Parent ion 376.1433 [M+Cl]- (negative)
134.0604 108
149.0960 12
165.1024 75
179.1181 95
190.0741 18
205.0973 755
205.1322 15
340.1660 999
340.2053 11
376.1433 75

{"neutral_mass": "341.1739", "candidate_formulas": "C19H23N3O3 (-0.1 ppm), C10H25FN7O3P (-0.5 ppm), C17H25F2N3S (+0.5 ppm), C14H24ClN7O (+2.4 ppm), C12H20FN9O2 (+4.4 ppm); 20 CHNOPSFCl formulas within 5 ppm", "formula": "C19H23N3O3", "neutral_losses": "ClH (hydrogen chloride) to 340.1660", "smiles": "CC(=O)c1cccc(NC(=O)Cn2c(C)nc(C(C)(C)C)cc2=O)c1", "instrument": "Orbitrap ID-X", "collision_energy": "NCE 15/20/60 merged"}
